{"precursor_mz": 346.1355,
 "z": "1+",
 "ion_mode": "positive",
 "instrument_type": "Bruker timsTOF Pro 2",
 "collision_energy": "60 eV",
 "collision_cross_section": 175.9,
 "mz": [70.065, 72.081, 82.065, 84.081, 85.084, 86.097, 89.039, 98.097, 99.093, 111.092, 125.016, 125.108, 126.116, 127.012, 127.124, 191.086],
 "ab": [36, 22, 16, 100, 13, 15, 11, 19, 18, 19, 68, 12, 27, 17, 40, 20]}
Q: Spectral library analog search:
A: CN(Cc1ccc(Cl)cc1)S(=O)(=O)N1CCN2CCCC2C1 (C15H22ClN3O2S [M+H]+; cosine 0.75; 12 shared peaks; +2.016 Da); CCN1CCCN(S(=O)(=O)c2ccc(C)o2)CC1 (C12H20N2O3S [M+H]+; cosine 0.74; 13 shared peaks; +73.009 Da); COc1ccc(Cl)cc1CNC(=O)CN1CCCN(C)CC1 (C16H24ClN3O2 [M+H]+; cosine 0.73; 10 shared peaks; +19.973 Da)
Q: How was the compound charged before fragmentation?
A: [M+H]+
Q: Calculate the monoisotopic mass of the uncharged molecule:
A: 345.1278
Q: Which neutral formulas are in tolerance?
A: C15H24ClN3O2S (+1.3 ppm), C10H19ClF3N7O (-2.7 ppm), C13H20F5N3S (-4.6 ppm); 65 CHNOPSFCl formulas within 10 ppm
Q: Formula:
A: C15H24ClN3O2S
Q: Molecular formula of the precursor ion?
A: C15H25ClN3O2S+
Q: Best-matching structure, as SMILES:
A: CCN1CCCN(S(=O)(=O)N(C)Cc2ccc(Cl)cc2)CC1
Q: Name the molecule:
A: N-[(4-chlorophenyl)methyl]-4-ethyl-N-methyl-1,4-diazepane-1-sulfonamide
